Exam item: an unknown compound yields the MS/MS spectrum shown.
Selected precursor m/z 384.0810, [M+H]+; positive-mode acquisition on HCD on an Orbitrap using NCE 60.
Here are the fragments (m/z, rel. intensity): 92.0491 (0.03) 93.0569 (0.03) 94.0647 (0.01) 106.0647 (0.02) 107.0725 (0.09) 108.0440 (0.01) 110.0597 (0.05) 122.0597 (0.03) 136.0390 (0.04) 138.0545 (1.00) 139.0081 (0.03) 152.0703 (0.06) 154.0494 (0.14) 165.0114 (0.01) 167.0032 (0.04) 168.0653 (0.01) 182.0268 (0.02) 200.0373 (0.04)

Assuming [M+H]+, subtracting the adduct gives 384.0810 - 1.0073 = 383.0737 Da for the neutral.
Taking C16H15F2N3O4S from the 83 candidates at 5 ppm (-3.7 ppm error, RDBE 10).
Taking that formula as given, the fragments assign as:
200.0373 C8H10NO3S+, loss of C8H6F2N2O
152.0703 C8H10NO2+, loss of C8H6F2N2O2S
138.0545 C7H8NO2+, loss of C9H8F2N2O2S
110.0597 C6H8NO+, loss of C10H8F2N2O3S
107.0725 C7H9N+, loss of C9H7F2N2O4S
Here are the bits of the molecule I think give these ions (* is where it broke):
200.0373 *[S+]([O-])Cc1nccc(OC)c1OC
152.0703 *Cc1nccc(OC)c1OC
138.0545 *c1nccc(OC)c1OC
Everything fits pantoprazole, C16H15F2N3O4S, SMILES COc1ccnc(C[S+]([O-])c2nc3ccc(OC(F)F)cc3[nH]2)c1OC.
Chemotaxonomic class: Organoheterocyclic compounds > Benzimidazoles > Sulfinylbenzimidazoles
